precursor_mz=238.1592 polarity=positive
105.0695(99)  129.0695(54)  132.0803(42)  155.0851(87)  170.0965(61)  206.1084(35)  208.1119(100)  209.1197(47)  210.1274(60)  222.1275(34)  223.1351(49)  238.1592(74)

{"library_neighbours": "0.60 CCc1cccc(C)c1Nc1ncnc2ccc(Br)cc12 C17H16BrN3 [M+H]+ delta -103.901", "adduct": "[M+H-H2O]+", "formula": "C17H21NO", "smiles": "Cc1cccc(C#CC2(O)CCCC3NCCC32)c1", "name": "UNII-3I7Q54OZV9", "instrument": "Orbitrap ID-X", "collision_energy": "NCE 45"}
